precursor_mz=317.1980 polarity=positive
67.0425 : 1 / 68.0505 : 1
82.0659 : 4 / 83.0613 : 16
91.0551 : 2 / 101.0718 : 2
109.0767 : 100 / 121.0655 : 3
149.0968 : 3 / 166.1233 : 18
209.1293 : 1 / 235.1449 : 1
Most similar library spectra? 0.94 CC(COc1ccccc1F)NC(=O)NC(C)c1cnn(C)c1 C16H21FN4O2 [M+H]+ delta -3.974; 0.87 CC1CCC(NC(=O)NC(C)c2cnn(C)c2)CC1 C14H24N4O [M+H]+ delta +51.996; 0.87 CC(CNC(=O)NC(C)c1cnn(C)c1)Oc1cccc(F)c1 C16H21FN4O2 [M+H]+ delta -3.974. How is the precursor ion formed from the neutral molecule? [M+H]+. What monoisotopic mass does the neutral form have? 316.1899. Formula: C17H24N4O2. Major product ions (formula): 166.1233 C10H16NO+, 121.0655 C8H9O+, 109.0767 C6H9N2+, 83.0613 C4H7N2+. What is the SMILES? Cc1ccc(OCC(C)NC(=O)NC(C)c2cnn(C)c2)cc1. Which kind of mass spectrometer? Bruker timsTOF Pro 2. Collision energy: stepped 20/40/60 eV. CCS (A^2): 180.8.
